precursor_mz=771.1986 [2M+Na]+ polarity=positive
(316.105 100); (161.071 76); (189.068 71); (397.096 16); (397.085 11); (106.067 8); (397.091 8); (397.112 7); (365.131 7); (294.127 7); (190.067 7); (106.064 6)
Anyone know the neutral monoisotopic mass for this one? 374.1049. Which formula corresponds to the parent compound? C17H18N4O4S. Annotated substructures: amide, sulfonamide, benzene ring, imidazole. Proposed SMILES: Cn1c(=O)n(CC(=O)Nc2ccc(CS(N)(=O)=O)cc2)c2ccccc21. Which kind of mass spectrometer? Bruker timsTOF Pro 2. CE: 60 eV. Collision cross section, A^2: 262.5.
